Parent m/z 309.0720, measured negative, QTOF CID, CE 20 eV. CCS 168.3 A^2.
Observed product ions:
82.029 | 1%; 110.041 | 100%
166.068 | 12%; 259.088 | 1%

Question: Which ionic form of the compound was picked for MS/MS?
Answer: [M-H]-
Question: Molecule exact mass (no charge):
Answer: 310.0787
Question: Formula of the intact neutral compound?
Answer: C14H15FN2O3S
Question: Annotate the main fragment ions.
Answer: 166.068 C9H9FNO-, 110.041 C6H5FN-
Question: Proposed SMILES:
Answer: Cc1cc(CS(=O)C(C)C(=O)Nc2ccccc2F)no1
Question: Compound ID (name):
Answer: N-(2-fluorophenyl)-2-[(5-methyl-1,2-oxazol-3-yl)methanesulfinyl]propanamide
